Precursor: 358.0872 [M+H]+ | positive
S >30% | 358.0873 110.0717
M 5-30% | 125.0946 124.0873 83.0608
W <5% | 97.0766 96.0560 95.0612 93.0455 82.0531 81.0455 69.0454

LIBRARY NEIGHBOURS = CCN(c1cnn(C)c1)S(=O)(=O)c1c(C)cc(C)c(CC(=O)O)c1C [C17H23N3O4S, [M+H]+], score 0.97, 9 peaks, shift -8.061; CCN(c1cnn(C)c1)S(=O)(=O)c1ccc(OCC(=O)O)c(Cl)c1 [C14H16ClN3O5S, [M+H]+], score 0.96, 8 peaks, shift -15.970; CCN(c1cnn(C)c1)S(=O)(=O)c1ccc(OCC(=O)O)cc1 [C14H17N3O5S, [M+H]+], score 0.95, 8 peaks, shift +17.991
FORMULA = C14H16FN3O5S
PRECURSOR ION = C14H17FN3O5S+
GROUPS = carboxylic acid; sulfonamide; benzene ring; pyrazole; aryl fluoride
NAME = 2-{4-[ethyl(1-methyl-1H-pyrazol-4-yl)sulfamoyl]-2-fluorophenoxy}acetic acid
SMILES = CCN(c1cnn(C)c1)S(=O)(=O)c1ccc(OCC(=O)O)c(F)c1
INSTRUMENT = Bruker timsTOF Pro 2
COLLISION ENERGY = 20/40/60 eV combined
CCS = 178.0
